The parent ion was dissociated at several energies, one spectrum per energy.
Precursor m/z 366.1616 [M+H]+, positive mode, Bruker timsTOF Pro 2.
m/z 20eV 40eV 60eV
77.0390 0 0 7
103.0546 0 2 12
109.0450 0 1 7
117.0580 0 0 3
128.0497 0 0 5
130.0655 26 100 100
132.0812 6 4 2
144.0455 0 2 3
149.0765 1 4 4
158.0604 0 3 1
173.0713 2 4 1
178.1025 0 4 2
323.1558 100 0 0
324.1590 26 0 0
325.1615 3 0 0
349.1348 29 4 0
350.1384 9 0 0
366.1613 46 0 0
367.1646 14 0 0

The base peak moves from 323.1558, C20H20FN2O+, at the lowest energy to 130.0655, C9H8N+, at the highest.
Interpreted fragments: 349.1348 C21H18FN2O2+, 323.1558 C20H20FN2O+, 130.0655 C9H8N+, 103.0546 C8H7+. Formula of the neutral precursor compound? C21H20FN3O2. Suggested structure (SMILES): NC(=O)c1cn(CC(=O)N2CCC(c3cccc(F)c3)C2)c2ccccc12.
